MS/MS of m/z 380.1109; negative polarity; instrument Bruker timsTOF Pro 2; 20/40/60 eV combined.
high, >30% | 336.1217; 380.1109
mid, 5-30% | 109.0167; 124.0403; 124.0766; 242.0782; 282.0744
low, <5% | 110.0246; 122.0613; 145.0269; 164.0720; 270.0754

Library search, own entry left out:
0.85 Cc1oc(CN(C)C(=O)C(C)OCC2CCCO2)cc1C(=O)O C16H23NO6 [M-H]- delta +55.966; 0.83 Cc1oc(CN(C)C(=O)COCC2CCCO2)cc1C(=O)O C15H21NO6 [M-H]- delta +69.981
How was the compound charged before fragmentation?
[M-H]-
What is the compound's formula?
C19H18F3NO4
Major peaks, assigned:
336.1217 C18H17F3NO2-, 164.0720 C9H10NO2-, 145.0269 C7H4F3-, 124.0766 C7H10NO-, 124.0403 C6H6NO2-, 122.0613 C7H8NO-
Can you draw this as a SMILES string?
c1(CN(C)C(=O)C2CC2c2ccccc2C(F)(F)F)cc(C(=O)O)c(C)o1
